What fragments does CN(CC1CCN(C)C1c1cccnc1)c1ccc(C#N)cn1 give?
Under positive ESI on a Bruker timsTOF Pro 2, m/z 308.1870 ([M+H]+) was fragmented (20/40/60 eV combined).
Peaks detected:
80.050; 3 | 96.081; 10 | 103.030; 13 | 105.045; 9 | 119.061; 11 | 120.057; 6 | 129.045; 2 | 130.066; 2 | 132.081; 2 | 146.072; 100 | 175.123; 11 | 308.187; 26
